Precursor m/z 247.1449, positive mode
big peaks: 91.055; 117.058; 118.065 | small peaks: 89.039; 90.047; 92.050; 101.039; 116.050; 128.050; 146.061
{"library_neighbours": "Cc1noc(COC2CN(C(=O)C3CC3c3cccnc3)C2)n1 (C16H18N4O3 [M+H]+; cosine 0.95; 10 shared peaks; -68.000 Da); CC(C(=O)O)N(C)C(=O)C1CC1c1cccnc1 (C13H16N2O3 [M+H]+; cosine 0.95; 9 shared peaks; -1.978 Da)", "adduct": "[M+H]+", "neutral_mass": "246.1368", "formula": "C14H18N2O2", "fragments": "118.065 C8H8N+; 117.058 C8H7N+; 91.055 C7H7+; 90.047 C7H6+; 89.039 C7H5+", "groups": "amide; pyridine", "smiles": "O=C(NCC1CCOC1)C1CC1c1cccnc1", "instrument": "Bruker timsTOF Pro 2", "collision_energy": "60 eV", "ccs": "164.6"}
